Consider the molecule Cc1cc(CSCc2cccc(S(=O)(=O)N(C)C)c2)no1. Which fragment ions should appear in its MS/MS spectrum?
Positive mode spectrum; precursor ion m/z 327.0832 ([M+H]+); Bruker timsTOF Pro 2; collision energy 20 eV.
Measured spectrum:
high (above 30% of base peak) at m/z 155.017 [C7H7O2S+],198.059 [C9H12NO2S+],327.084 [C14H19N2O3S2+].
mid (5-30%) at m/z 91.055 [C7H7+],201.005 [C8H9O2S2+],244.047 [C10H14NO2S2+].
low (below 5%) at m/z 97.052 [C5H7NO+],128.017 [C5H6NOS+],150.092,230.031 [C9H12NO2S2+],282.026 [C12H12NO3S2+].
